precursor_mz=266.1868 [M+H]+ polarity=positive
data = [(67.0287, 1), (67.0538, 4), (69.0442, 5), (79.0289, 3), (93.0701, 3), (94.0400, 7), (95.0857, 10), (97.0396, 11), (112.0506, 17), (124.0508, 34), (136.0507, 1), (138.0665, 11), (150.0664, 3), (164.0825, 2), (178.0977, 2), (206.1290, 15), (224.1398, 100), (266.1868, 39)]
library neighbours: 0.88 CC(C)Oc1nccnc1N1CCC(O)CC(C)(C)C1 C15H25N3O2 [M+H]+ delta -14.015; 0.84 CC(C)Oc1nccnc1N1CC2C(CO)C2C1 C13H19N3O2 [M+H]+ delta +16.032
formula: C14H23N3O2
fragments: 224.1398 C11H18N3O2+; 206.1290 C11H16N3O+; 138.0665 C6H8N3O+; 124.0508 C5H6N3O+; 97.0396 C4H5N2O+
neutral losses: C3H6 (propene) to 224.1398
smiles: c1(OC(C)C)nccnc1N1CCCC(CO)CC1
instrument: Bruker timsTOF Pro 2
collision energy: 20/40/60 eV combined
ccs: 161.4
